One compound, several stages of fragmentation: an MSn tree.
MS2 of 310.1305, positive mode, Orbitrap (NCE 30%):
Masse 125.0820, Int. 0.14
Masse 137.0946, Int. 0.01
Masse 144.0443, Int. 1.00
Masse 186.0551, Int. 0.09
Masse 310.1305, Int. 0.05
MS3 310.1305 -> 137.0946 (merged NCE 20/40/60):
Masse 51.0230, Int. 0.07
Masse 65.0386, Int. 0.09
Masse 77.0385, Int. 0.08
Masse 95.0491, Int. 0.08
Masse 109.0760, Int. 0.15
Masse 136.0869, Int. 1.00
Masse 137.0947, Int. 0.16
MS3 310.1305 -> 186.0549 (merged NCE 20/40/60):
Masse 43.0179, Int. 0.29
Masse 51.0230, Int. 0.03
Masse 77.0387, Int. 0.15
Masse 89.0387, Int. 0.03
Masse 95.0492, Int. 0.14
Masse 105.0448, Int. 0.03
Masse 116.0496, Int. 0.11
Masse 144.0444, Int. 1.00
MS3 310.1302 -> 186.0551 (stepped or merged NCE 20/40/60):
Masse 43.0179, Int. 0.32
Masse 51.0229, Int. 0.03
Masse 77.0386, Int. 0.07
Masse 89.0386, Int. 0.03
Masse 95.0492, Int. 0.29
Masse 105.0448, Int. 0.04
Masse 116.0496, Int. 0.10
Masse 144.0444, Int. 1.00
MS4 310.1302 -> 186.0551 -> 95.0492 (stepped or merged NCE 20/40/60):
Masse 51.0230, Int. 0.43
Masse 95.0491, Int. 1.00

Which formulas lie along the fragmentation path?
C16H16N5O2+ -(C5H8N4)-> C11H8NO2+
C16H16N5O2+ -(C5H8N4)-> C11H8NO2+
Question: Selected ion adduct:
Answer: [M+H]+
Question: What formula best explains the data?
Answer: C16H15N5O2
Question: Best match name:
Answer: N-(4-cyclopropyl-4H-1,2,4-triazol-3-yl)-5-methyl-3-phenyl-1,2-oxazole-4-carboxamide
Question: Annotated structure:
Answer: Cc1onc(-c2ccccc2)c1C(=O)Nc1nncn1C1CC1
